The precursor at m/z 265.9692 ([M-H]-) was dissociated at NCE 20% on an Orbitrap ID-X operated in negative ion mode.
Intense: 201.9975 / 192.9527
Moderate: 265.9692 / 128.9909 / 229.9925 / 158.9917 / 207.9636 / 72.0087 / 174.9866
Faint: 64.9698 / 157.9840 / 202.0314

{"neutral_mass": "266.9768", "precursor_ion": "C8H6ClFNO4S-", "fragments": "201.9975 C7H5FNO3S-; 192.9527 C6H3ClFO2S-; 128.9909 C6H3ClF-", "formula": "C8H7ClFNO4S", "smiles": "O=C(O)CNS(=O)(=O)c1ccc(F)cc1Cl"}
